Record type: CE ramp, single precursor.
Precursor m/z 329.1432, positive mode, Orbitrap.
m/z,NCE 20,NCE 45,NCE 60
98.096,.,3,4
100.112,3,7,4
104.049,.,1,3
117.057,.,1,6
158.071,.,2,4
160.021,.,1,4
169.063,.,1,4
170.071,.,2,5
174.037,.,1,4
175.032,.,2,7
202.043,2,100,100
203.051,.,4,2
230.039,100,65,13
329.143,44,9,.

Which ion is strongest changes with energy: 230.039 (C11H8N3OS+) at the low end, 202.043 (C10H8N3S+) at the high end.
Q: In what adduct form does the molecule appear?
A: [M+H]+
Q: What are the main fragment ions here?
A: 230.039 C11H8N3OS+; 202.043 C10H8N3S+
Q: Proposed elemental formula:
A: C17H20N4OS
Q: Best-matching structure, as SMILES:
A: CC1CCN(C(=O)CSc2ccc(-c3cccnc3)nn2)CC1
